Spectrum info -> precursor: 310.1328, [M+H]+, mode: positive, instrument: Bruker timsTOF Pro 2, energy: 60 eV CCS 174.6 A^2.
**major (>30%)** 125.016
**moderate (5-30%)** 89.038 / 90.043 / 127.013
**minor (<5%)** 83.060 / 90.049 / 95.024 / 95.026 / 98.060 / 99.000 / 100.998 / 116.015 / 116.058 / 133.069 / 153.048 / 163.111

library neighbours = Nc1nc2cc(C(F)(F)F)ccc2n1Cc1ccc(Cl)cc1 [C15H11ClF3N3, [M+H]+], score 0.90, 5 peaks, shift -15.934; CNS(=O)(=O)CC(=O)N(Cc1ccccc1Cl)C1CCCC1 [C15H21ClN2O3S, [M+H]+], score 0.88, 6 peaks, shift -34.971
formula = C15H20ClN3O2
smiles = CC(C)(NCC(=O)NC(=O)NC1CC1)c1cccc(Cl)c1
